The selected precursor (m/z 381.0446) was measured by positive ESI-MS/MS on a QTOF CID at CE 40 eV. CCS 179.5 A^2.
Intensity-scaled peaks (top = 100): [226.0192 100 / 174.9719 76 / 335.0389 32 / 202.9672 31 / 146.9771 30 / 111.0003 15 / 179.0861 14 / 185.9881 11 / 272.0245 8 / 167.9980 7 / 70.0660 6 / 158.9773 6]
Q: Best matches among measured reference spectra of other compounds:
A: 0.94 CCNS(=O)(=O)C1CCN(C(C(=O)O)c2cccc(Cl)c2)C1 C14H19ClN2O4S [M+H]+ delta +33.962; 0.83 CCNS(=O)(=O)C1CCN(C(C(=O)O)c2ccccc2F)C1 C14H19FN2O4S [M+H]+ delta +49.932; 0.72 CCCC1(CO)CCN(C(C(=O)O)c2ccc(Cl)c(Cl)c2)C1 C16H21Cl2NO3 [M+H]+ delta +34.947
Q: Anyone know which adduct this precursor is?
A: [M+H]+
Q: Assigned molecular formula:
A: C14H18Cl2N2O4S
Q: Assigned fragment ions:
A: 335.0389 C13H17Cl2N2O2S+, 226.0192 C11H10Cl2N+, 185.9881 C8H6Cl2N+, 174.9719 C7H5Cl2O+, 111.0003 C6H4Cl+
Q: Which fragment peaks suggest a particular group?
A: 70.0660 = pyrrolinium (proline/pyrrolidine immonium)
Q: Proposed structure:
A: CCNS(=O)(=O)C1CCN(C(C(=O)O)c2cccc(Cl)c2Cl)C1
Q: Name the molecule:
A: 2-(2,3-dichlorophenyl)-2-[3-(ethylsulfamoyl)pyrrolidin-1-yl]acetic acid
